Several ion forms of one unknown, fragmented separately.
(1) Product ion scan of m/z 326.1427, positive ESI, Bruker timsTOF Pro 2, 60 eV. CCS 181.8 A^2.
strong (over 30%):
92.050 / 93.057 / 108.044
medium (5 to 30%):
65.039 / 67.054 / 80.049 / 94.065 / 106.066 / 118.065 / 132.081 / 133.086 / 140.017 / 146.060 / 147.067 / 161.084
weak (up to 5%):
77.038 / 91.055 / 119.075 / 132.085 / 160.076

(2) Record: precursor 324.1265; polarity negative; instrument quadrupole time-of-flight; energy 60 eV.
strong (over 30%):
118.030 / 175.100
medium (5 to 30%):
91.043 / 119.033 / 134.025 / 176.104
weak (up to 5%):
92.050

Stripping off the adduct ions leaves 325.1354 from 326.1427 as [M+H]+; 325.1338 from 324.1265 as [M-H]-.
Formula: C16H23NO4S
Fragments: from the [M-H]- precursor, 175.100 C11H13NO-; 118.030 C7H4NO-; 91.043 C6H5N-
Smiles: CCC(C)C(=O)Nc1ccc(S(=O)(=O)CC2CCCO2)cc1
